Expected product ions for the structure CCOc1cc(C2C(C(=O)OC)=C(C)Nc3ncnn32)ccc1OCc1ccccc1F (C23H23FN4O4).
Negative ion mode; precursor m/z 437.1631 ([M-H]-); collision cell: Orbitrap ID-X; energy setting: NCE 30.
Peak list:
strong (>30%): 191.0562 297.0980 [C15H13N4O3-] 299.0770 313.0929 [C15H13N4O4-] 328.1164
medium (5-30%): 269.1030
